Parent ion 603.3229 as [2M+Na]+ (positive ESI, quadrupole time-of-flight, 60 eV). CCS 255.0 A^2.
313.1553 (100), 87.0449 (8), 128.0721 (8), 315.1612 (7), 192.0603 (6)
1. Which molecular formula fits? C13H26N2O3S
2. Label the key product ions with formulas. 313.1553 C13H26N2NaO3S+
3. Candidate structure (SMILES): CC1CC(C)CN(S(=O)(=O)NC2CCC(O)CC2)C1
